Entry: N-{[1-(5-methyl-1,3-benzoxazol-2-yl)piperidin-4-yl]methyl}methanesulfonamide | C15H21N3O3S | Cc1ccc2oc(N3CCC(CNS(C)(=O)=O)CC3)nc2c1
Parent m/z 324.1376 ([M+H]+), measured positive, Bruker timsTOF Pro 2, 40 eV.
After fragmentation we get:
S, over 30% at m/z 147.0682	160.0761 [C10H10NO+]	161.0721 [C9H9N2O+]	175.0870 [C10H11N2O+]	177.1028 [C10H13N2O+]	324.1381 [C15H22N3O3S+].
M, 5 to 30% at m/z 149.0713 [C8H9N2O+]	229.1340 [C14H17N2O+].
Ion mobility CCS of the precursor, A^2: 173.3
